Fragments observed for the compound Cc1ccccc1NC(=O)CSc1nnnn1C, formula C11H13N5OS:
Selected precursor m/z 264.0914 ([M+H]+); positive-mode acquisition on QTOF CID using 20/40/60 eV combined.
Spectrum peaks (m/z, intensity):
{"ms2": [[77.039, 23, "C6H5+"], [91.054, 21, "C7H7+"], [93.058, 10, "C6H7N+"], [94.065, 66, "C6H8N+"], [106.066, 27, "C7H8N+"], [107.072, 17, "C7H9N+"], [108.080, 10, "C7H10N+"], [118.065, 14, "C8H8N+"], [120.081, 15, "C8H10N+"], [138.038, 100, "C7H8NS+"], [146.060, 23, "C9H8NO+"], [152.053, 9, "C8H10NS+"], [157.018, 24, "C4H5N4OS+"], [180.049, 14, "C9H10NOS+"], [264.090, 6, "C11H14N5OS+"]]}
